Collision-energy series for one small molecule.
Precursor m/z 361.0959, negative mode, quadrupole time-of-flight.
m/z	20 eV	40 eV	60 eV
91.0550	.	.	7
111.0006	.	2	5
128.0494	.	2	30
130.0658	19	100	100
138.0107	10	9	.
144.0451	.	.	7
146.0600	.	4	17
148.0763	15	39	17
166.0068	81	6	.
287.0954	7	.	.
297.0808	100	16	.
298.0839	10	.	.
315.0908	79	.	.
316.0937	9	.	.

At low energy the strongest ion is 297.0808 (C17H14ClN2O-), but at high energy 130.0658 (C9H8N-) outgrows it.
{"adduct": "[M+HCOO]-", "formula": "C17H17ClN2O2", "smiles": "O=C(NCc1cccc(Cl)c1)NC1c2ccccc2CC1O", "name": "1-[(3-chlorophenyl)methyl]-3-[(1S,2R)-2-hydroxy-2,3-dihydro-1H-inden-1-yl]urea"}
